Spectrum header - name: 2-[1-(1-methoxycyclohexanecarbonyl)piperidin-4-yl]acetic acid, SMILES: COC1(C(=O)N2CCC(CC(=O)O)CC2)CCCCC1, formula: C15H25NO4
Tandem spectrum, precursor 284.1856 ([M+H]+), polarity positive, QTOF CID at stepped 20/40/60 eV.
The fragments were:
Abundant: 81.070	252.160 | Less abundant: 79.054	82.067	85.065	109.065	113.096	126.092	144.102	152.071	170.082	224.165 | Low abundance: 124.076	128.071	142.086	284.186
Collision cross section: 166.4
